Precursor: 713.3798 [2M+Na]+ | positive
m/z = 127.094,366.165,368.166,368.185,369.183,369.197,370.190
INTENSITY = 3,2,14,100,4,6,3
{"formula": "C20H27NO4", "instrument": "Bruker timsTOF Pro 2", "collision_energy": "stepped 20/40/60 eV", "ccs": "259.4"}
